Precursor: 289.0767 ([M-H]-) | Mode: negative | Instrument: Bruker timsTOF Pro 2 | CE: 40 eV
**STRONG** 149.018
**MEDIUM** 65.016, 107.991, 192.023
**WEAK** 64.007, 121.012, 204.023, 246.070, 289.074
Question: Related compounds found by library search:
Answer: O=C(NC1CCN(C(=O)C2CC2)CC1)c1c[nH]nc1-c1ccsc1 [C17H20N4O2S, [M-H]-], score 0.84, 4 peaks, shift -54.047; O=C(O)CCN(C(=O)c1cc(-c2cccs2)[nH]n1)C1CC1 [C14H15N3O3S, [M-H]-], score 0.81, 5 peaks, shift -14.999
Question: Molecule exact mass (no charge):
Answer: 290.0837
Question: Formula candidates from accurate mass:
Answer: C13H14N4O2S (+0.8 ppm), C8H17F3N4S2 (-2.4 ppm), C10H12F2N4O4 (+4.5 ppm), C6H17ClFN6O2P (+5.7 ppm), C20H15Cl (-7.8 ppm); 48 CHNOPSFCl formulas within 10 ppm
Question: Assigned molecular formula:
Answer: C13H14N4O2S
Question: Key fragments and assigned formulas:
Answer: 246.070 C12H12N3OS-, 204.023 C9H6N3OS-, 192.023 C8H6N3OS-, 149.018 C7H5N2S-, 65.016 C3HN2-
Question: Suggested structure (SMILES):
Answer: NC(=O)C1CCN(C(=O)c2cc(-c3cccs3)[nH]n2)C1
